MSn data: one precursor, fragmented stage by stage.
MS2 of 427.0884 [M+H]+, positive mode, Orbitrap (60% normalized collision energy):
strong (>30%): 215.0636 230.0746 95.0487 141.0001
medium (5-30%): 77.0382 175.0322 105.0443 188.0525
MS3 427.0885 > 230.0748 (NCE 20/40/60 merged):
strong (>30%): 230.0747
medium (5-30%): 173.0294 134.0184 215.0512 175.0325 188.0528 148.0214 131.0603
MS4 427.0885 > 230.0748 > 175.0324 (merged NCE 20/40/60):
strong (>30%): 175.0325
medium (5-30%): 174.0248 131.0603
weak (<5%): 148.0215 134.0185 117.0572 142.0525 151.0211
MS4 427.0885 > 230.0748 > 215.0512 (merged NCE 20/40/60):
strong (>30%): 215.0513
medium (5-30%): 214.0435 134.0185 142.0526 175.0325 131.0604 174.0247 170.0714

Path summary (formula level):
C20H19N4O3S2+ -(C8H7NO3S)-> C12H12N3S+ -(C3H5N)-> C9H7N2S+
C20H19N4O3S2+ -(C8H7NO3S)-> C12H12N3S+ -(CH3)-> C11H9N3S+
Which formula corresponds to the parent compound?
C20H18N4O3S2
Give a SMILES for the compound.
CCc1nc(-c2cccc(-c3noc(CNS(=O)(=O)c4ccccc4)n3)c2)cs1
Can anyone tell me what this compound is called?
N-({3-[3-(2-ETHYL-1,3-THIAZOL-4-YL)PHENYL]-1,2,4-OXADIAZOL-5-YL}METHYL)BENZENESULFONAMIDE
